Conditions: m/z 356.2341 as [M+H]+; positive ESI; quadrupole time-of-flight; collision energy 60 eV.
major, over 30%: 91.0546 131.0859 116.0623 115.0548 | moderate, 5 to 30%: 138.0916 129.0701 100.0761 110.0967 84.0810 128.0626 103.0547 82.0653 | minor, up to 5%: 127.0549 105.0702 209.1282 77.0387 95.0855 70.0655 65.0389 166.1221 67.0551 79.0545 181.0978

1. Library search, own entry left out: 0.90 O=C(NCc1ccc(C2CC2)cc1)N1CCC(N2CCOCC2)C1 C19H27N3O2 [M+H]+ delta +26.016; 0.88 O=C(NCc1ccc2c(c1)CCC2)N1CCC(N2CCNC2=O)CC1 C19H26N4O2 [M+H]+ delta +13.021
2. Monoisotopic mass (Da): 355.2260
3. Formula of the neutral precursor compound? C21H29N3O2
4. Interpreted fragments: 138.0916 C8H12NO+, 131.0859 C10H11+, 116.0623 C9H8+, 115.0548 C9H7+, 91.0546 C7H7+
5. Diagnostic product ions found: 91.0546 = benzyl/tropylium; 84.0810 = tetrahydropyridinium (piperidine type)
6. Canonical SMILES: O=C(NCc1ccc(C2CC2)cc1)N1CCC(N2CCCCC2=O)CC1
